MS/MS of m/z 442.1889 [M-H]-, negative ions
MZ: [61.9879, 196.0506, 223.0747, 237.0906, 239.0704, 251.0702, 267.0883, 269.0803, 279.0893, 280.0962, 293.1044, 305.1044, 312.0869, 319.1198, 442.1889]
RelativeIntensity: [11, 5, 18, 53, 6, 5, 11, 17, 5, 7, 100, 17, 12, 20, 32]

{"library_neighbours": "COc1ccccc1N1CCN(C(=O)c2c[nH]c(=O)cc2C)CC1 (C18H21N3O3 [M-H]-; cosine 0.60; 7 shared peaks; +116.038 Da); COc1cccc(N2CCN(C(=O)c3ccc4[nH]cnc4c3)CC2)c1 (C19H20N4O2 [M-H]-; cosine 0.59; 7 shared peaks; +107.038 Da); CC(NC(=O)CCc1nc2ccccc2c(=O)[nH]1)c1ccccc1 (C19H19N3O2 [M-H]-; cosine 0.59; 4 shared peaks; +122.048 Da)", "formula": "C25H25N5O3", "fragments": "319.1198 C18H15N4O2-, 293.1044 C16H13N4O2-, 223.0747 C13H9N3O-", "smiles": "COc1ccccc1N1CCN(C(=O)c2c[nH]c3c(c(C)nn3-c3ccccc3)c2=O)CC1", "instrument": "Orbitrap ID-X", "collision_energy": "NCE 45%"}
